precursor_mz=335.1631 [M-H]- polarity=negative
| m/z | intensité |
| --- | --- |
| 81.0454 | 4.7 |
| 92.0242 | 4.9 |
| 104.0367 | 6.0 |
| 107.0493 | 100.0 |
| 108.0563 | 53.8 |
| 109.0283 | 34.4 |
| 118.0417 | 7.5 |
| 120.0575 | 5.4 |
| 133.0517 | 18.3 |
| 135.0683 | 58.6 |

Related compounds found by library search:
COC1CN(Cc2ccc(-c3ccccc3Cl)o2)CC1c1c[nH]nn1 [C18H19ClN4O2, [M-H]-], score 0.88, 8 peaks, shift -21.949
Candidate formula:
C18H20N6O
Assign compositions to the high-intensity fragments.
135.0683 C6H7N4-; 133.0517 C6H5N4-; 118.0417 C6H4N3-; 108.0563 C5H6N3-; 104.0367 C6H4N2-
Key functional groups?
methoxy; tertiary amine; pyridine; pyrrolidine
Can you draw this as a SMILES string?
COC1CN(Cc2ccc(-c3ccccn3)nc2)CC1c1c[nH]nn1
Which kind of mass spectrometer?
Bruker timsTOF Pro 2
CE:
60 eV
CCS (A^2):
194.0
